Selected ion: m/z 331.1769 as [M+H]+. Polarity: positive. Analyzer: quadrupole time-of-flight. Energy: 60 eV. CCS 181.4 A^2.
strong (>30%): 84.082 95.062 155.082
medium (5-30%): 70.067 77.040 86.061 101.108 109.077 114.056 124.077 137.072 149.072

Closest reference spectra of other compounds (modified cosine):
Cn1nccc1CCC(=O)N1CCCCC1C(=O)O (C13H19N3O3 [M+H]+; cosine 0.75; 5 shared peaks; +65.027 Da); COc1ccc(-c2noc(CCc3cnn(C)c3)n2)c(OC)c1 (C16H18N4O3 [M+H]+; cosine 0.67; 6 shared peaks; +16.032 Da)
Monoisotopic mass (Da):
330.1692
Formula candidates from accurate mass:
C9H24ClFN8O2 (+0.4 ppm), C10H28ClN6O2P (-1.1 ppm), C17H22N4O3 (+1.3 ppm), C14H26ClF3N2O (+3.2 ppm); 39 CHNOPSFCl formulas within 10 ppm
Molecular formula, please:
C17H22N4O3
Main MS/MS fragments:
109.077 C6H9N2+, 95.062 C5H7N2+, 84.082 C5H10N+
Unsaturation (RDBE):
9
Assigned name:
3-[3-(4-methoxyphenyl)-1,2,4-oxadiazol-5-yl]-N-methyl-N-(pyrrolidin-3-yl)propanamide
Please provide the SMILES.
COc1ccc(-c2noc(CCC(=O)N(C)C3CCNC3)n2)cc1
